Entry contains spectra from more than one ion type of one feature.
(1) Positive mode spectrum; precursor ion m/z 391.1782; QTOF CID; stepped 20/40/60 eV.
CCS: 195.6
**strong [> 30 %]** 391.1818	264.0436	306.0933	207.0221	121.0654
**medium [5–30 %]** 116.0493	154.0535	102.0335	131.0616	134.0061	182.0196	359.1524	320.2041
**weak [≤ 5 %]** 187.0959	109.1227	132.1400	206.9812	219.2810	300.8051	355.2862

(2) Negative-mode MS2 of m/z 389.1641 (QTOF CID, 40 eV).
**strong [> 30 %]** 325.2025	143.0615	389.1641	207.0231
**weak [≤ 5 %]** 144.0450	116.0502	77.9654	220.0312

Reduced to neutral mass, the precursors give 390.1709 from 391.1782 as [M+H]+, 390.1714 from 389.1641 as [M-H]-.
Q: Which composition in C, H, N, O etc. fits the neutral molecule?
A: C19H26N4O3S
Q: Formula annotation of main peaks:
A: from the [M-H]- precursor, 207.0231 C9H7N2O2S-, 143.0615 C9H7N2-
Q: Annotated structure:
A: CC(CNC(=O)c1nccc2c(S(N)(=O)=O)cccc12)CN1CCCCC1
